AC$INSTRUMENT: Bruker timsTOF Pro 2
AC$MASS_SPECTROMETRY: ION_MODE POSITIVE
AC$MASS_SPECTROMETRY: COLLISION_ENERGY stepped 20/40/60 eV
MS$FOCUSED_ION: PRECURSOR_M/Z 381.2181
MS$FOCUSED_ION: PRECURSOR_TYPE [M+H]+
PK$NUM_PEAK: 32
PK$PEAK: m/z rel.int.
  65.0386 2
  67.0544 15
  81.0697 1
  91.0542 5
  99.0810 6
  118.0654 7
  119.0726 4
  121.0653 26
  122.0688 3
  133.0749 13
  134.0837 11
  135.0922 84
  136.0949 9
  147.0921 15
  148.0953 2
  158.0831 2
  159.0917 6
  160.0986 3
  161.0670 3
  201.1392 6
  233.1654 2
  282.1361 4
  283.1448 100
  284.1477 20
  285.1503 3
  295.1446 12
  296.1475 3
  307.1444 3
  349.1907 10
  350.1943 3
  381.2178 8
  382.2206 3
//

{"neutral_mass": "380.2100", "precursor_ion": "C23H29N2O3+", "fragments": "283.1448 C17H19N2O2+, 147.0921 C9H11N2+, 135.0922 C8H11N2+, 121.0653 C8H9O+, 67.0544 C5H7+", "formula": "C23H28N2O3", "rdbe": "11", "groups": "amide, methoxy, aniline nitrogen, benzene ring", "smiles": "COCC(Nc1ccc2c(c1)N(C(=O)Cc1cccc(OC)c1)CC2)C1CC1"}
